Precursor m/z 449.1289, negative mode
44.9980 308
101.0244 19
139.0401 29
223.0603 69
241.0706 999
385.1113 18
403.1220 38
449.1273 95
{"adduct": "[M+HCOO]-", "neutral_mass": "404.1319", "candidate_formulas": "C17H24O11 (-2.9 ppm), C17H15F3N8O (-3.5 ppm), C15H22F5N2O3P (+4.6 ppm); 83 CHNOPSFCl formulas within 5 ppm", "formula": "C17H24O11", "fragments": "403.1220 C17H23O11-; 241.0706 C11H13O6-; 223.0603 C11H11O5-; 44.9980 CHO2-", "class": "Prenol lipids / Terpene glycosides", "np_class": "Terpenoids; Monoterpenoids; Iridoids monoterpenoids", "smiles": "COC(=O)C1=COC(OC2OC(CO)C(O)C(O)C2O)C2C(C)CC(=O)C12O", "name": "Hastatoside", "instrument": "Orbitrap ID-X", "collision_energy": "15% (normalized)"}
